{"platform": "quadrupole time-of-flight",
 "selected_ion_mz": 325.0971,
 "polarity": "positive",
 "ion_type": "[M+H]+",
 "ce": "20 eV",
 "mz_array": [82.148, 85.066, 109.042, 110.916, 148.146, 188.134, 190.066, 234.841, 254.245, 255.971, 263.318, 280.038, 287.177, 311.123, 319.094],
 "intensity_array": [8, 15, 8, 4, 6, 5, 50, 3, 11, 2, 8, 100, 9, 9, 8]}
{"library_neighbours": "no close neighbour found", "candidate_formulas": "C13H16N4O4S (+1.8 ppm), C9H15F2N6O3P (-4.0 ppm), C12H20O8S (+6.0 ppm); 72 CHNOPSFCl formulas within 10 ppm", "formula": "C13H16N4O4S", "fragments": "280.038 C11H10N3O4S+", "neutral_losses": "C2H7N (dimethylamine or ethylamine) to 280.038", "smiles": "c1cc(-c2nn(C)cc2C(=O)O)ccc1NS(=O)(=O)N(C)C"}
